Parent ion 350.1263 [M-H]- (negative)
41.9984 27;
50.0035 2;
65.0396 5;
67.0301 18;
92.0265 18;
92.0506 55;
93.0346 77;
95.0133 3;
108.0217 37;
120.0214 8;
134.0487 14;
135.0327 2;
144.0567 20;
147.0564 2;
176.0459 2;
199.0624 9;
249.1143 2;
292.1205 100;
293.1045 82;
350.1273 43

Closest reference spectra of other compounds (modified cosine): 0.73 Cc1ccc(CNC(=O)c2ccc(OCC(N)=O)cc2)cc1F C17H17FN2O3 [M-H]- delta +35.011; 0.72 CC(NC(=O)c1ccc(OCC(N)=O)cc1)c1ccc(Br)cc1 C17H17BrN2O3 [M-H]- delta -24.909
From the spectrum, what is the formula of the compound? C18H17N5O3
Exercise: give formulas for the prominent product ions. 293.1045 C16H13N4O2-; 93.0346 C6H5O-; 92.0506 C6H6N-
Identify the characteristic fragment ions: 41.9984 = cyanate
Which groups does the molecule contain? amide, benzene ring, pyridine, imidazole
Inferred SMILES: NC(=O)COc1ccc(C(=O)NCc2ccnc(-n3ccnc3)c2)cc1
MS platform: Orbitrap ID-X, MSn scans merged into one pseudo-MS2
CE: merged NCE 20/30/40/60
